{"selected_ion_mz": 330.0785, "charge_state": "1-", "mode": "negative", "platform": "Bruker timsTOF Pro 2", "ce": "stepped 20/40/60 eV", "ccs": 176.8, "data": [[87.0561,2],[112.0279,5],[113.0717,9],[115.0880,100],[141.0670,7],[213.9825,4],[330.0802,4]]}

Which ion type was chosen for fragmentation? [M-H]-. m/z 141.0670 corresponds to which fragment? C6H9N2O2-. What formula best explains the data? C14H19Cl2N3O2. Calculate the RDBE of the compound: 6. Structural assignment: CCN(CC(=O)NC)C(=O)NC(C)c1ccc(Cl)c(Cl)c1.
